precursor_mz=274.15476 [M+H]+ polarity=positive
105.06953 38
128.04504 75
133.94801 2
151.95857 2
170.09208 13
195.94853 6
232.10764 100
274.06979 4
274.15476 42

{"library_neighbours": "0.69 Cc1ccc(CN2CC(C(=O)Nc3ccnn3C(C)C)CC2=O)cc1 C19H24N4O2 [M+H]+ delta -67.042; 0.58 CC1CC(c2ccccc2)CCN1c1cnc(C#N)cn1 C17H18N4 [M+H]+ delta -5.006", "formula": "C15H19N3O2", "fragments": "232.10764 C12H14N3O2+; 128.04504 C4H6N3O2+; 105.06953 C8H9+", "smiles": "CC(Nc1cc(=O)n(C(C)C)c(=O)[nH]1)c1ccccc1", "name": "Mavacamten", "instrument": "Orbitrap ID-X", "collision_energy": "NCE 20%"}
